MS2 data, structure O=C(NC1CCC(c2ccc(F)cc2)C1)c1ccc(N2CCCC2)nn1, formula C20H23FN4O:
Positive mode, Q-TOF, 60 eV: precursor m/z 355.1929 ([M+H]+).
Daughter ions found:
strong (>30%): 109.0451
medium (5-30%): 70.0650 79.0289 81.0445 83.0291 95.0603 108.0558 120.0812 148.0772 151.0617 176.0821 193.1088
weak (<5%): 77.0386 78.0338 150.1022
CCS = 184.1
